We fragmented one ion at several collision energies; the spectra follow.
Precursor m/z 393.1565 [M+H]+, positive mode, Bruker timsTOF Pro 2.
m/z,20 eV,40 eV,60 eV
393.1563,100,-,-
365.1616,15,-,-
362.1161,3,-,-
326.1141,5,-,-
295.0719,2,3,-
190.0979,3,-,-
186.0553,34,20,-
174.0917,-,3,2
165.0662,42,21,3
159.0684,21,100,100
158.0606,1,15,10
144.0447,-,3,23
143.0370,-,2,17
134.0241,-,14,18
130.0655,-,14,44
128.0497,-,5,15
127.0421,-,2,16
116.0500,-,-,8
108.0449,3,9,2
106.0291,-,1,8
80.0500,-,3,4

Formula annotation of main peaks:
365.1616 C20H21N4O3+; 186.0553 C11H8NO2+; 165.0662 C8H9N2O2+; 158.0606 C10H8NO+; 144.0447 C9H6NO+; 134.0241 C7H4NO2+; 130.0655 C9H8N+; 128.0497 C9H6N+
What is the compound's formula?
C21H20N4O4
What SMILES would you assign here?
c1cccc2c(C(=O)N3CC4CC3C4c3ocnc3C(=O)NC)cc(OC)nc12
